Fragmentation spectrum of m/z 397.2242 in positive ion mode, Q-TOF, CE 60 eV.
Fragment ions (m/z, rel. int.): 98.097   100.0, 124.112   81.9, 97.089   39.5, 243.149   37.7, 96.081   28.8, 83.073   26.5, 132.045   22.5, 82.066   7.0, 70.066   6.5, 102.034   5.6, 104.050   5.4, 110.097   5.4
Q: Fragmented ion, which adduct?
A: [M+H]+
Q: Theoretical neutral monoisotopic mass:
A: 396.2161
Q: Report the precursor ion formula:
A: C22H29N4O3+
Q: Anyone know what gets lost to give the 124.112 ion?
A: C14H15N3O3
Q: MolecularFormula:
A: C22H28N4O3
Q: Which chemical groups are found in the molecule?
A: tertiary amine, nitrile, benzene ring, piperidine
Q: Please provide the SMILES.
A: N#Cc1cccc(OCCCN2CCCCC2c2nnc(C3CCOCC3)o2)c1
Q: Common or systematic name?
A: 3-(3-{2-[5-(oxan-4-yl)-1,3,4-oxadiazol-2-yl]piperidin-1-yl}propoxy)benzonitrile
